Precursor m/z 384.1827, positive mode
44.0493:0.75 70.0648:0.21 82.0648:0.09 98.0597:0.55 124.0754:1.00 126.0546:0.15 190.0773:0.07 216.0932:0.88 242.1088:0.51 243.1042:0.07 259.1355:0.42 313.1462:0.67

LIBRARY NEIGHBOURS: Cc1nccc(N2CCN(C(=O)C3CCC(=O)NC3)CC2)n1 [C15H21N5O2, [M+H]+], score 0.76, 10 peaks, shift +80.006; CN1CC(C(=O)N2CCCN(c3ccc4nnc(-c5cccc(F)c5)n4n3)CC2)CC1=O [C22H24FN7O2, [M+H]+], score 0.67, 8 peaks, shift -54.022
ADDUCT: [M+H]+
FORMULA: C20H22FN5O2
FRAGMENTS: 313.1462 C17H18FN4O+, 216.0932 C12H11FN3+, 124.0754 C7H10NO+, 98.0597 C5H8NO+, 44.0493 C2H6N+
SMILES: CN1CC(C(=O)N2CCN(c3ncnc(-c4ccccc4)c3F)CC2)CC1=O
INSTRUMENT: Orbitrap ID-X
COLLISION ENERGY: NCE 60
